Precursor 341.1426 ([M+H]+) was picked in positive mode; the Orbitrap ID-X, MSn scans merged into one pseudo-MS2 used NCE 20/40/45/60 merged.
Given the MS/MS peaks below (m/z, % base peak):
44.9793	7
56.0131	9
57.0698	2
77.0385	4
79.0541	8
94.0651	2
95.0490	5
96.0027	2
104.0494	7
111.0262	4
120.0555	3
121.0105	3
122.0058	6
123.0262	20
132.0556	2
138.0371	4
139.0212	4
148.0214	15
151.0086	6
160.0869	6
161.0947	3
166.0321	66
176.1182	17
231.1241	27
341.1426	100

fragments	231.1241 C12H15N4O+; 166.0321 C8H8NOS+; 123.0262 C7H7S+
formula	C18H20N4OS
rdbe	11
groups	amide; thiophene; imidazole
smiles	CC(C)(C)c1cn2nc(C(=O)N3CCc4sccc4C3)ccc2n1
